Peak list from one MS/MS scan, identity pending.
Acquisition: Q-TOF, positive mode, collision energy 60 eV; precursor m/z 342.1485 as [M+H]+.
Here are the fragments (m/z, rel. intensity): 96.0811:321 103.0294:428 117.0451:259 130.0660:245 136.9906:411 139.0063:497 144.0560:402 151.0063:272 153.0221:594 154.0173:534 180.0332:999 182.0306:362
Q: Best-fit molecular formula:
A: C18H20ClN5
Q: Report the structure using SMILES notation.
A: C(#N)c1cnc(N(C)CC2CCN(C)C2c2cccnc2)c(Cl)c1
